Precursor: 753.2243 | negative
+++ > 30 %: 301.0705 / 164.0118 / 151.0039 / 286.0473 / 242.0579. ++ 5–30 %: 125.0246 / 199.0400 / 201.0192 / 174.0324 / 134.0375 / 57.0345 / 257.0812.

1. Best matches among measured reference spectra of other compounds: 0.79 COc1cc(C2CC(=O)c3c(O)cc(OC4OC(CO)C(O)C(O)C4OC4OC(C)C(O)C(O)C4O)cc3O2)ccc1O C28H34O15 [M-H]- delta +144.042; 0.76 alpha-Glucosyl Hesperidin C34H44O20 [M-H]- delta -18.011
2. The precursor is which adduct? [M-H]-
3. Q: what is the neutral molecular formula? C34H42O19
4. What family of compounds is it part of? Flavonoids / Flavonoid glycosides
5. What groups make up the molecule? carboxylic acid, ester, ketone, phenol, alcohol, methoxy, glycoside
6. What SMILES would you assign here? COc1cc(C2CC(=O)c3c(O)cc(OC4OC(COC(=O)CC(C)(O)CC(=O)O)C(O)C(O)C4OC4OC(C)C(O)C(O)C4O)cc3O2)ccc1O
7. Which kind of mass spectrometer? Orbitrap ID-X
8. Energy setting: 60% (normalized)
